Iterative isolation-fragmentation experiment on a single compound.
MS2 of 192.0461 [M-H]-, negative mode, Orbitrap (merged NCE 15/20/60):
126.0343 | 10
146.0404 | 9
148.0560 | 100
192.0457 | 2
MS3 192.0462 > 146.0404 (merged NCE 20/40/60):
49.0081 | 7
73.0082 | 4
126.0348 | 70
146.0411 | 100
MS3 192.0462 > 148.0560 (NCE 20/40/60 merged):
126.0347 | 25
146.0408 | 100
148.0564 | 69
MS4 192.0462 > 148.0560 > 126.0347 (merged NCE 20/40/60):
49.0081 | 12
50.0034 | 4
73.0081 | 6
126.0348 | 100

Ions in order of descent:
C10H7FNO2- -(CH2O2)-> C9H5FN-
C10H7FNO2- -(CO2)-> C9H7FN- -(FH3)-> C9H4N-
Molecular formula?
C10H8FNO2
Give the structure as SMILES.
O=C(O)Cc1c[nH]c2cc(F)ccc12
Which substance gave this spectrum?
6-Fluoroindole-3-acetic acid
